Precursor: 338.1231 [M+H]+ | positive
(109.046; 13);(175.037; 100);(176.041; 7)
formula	C15H14F3N5O
fragments	175.037 C8H6F3O+
name	9-ethyl-N-{[3-(trifluoromethoxy)phenyl]methyl}-9H-purin-6-amine
smiles	C(Nc1ncnc2c1ncn2CC)c1cccc(OC(F)(F)F)c1
instrument	Bruker timsTOF Pro 2
collision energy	40 eV
ccs	172.2
